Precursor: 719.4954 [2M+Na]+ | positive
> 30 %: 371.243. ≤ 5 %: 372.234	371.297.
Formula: C19H32N4O2
Fragments: 371.243 C19H32N4NaO2+
Instrument: Bruker timsTOF Pro 2
Collision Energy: 60 eV
Ccs: 278.1
